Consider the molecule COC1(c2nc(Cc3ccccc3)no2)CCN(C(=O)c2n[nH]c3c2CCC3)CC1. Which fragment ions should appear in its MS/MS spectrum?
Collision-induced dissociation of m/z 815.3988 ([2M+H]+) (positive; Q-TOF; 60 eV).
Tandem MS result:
(135.056 | 1000);
(164.082 | 206);
(216.112 | 130);
(242.129 | 422);
(248.140 | 60);
(376.177 | 515);
(408.204 | 398)
